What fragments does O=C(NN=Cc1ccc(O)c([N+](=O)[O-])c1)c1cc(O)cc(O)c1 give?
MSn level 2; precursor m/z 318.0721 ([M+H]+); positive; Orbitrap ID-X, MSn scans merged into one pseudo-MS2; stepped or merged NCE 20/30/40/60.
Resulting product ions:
strong (>30%): 63.0229 [C5H3+] 81.0334 [C5H5O+] 92.0257 [C6H4O+] 119.0366 [C7H5NO+] 136.0393 [C7H6NO2+] 165.0296 [C7H5N2O3+]
medium (5-30%): 53.0022 53.0386 62.0151 [C5H2+] 64.0307 [C5H4+] 68.9971 91.0178 [C6H3O+] 127.0389 137.0233 [C7H5O3+] 318.0732 [C14H12N3O6+]
weak (<5%): 93.0210 [C5H3NO+]
